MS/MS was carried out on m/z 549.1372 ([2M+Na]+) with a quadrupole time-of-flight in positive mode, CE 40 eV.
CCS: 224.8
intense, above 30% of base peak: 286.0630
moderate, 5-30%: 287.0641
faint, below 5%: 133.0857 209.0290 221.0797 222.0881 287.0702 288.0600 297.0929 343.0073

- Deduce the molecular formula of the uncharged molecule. C12H13N3O2S
- Calc. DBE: 8
